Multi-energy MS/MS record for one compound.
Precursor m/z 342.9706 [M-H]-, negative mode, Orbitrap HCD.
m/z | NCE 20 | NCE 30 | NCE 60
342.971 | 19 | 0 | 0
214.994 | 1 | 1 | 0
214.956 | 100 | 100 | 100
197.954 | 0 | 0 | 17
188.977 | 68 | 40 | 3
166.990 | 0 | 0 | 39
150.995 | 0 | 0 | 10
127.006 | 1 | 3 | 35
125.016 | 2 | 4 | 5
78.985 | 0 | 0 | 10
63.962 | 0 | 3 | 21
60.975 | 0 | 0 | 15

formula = C13H10Cl2N2O3S
smiles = O=C(CS(=O)(=O)c1ccc(Cl)cc1)Nc1ccc(Cl)cn1
name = 2-[(4-chlorophenyl)sulfonyl]-N-(5-chloro-2-pyridinyl)acetamide
